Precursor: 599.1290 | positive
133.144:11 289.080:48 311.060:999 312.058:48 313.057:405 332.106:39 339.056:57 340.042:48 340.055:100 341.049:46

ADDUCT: [2M+Na]+
FORMULA: C12H17ClN2O2S
INSTRUMENT: Bruker timsTOF Pro 2
COLLISION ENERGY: 20 eV
CCS: 283.4
